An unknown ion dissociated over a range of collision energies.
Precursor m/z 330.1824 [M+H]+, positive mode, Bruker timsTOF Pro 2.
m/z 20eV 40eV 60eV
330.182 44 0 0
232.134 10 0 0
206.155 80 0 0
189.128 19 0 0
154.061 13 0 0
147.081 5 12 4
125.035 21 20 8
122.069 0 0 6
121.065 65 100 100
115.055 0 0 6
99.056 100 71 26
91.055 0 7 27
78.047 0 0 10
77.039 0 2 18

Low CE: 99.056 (C4H7N2O+) most intense. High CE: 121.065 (C8H9O+) most intense.
1. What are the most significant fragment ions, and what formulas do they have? 232.134 C14H18NO2+, 206.155 C13H20NO+, 189.128 C13H17O+, 154.061 C6H8N3O2+, 147.081 C10H11O+, 125.035 C5H5N2O2+, 121.065 C8H9O+, 99.056 C4H7N2O+
2. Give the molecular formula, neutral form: C18H23N3O3
3. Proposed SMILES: COc1ccc(C2CCCCCN2C(=O)Nc2cc(C)on2)cc1
